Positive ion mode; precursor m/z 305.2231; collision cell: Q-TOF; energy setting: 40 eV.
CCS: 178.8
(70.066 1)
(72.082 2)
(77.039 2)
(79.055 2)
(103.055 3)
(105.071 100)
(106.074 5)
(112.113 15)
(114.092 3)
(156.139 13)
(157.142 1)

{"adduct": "[M+H]+", "candidate_formulas": "C15H29FN2O3 (-1.3 ppm), C18H28N2O2 (+2.5 ppm), C16H33O3P (-3.0 ppm), C17H33ClO2 (-3.6 ppm), C13H29ClN6 (+5.3 ppm); 9 CHNOPSFCl formulas within 10 ppm", "formula": "C18H28N2O2", "smiles": "Cc1ccccc1CNC(=O)CN(C(C)C)C1CCOCC1"}
